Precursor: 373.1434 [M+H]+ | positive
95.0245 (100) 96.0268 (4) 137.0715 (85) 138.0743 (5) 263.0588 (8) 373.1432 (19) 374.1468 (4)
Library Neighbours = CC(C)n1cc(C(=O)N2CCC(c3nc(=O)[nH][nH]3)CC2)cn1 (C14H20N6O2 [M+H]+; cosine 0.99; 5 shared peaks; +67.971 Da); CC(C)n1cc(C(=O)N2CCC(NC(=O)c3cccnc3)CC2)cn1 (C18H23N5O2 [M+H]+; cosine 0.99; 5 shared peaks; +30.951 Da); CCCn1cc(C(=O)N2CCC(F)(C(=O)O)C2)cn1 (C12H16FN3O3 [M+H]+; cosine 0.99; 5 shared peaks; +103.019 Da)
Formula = C19H21ClN4O2
Fragments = 263.0588 C13H12ClN2O2+; 137.0715 C7H9N2O+; 95.0245 C4H3N2O+
Groups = amide; benzene ring; piperidine; pyrazole; aryl chloride
Smiles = CC(C)n1cc(C(=O)N2CCC(c3nc4cc(Cl)ccc4o3)CC2)cn1
Instrument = Bruker timsTOF Pro 2
Collision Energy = 20/40/60 eV combined
Ccs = 192.8
